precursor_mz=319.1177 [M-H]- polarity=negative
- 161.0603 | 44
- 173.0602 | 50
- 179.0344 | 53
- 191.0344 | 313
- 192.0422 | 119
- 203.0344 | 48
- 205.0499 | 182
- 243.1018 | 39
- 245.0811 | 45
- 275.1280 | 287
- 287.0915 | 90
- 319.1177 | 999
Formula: C17H20O6
Fragments: 287.0915 C16H15O5-, 275.1280 C16H19O4-, 245.0811 C14H13O4-, 205.0499 C11H9O4-, 192.0422 C10H8O4-, 191.0344 C10H7O4-, 179.0344 C9H7O4-, 173.0602 C11H9O2-
Np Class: Polyketides / Cyclic polyketides
Name: mycophenolic acid
Smiles: COc1c(C)c2c(c(O)c1CC=C(C)CCC(=O)O)C(=O)OC2
Reported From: Penicillium griseofulvum, Penicillium brevicompactum, among others
Instrument: Orbitrap ID-X
Collision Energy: stepped or merged NCE 20/30/45/60
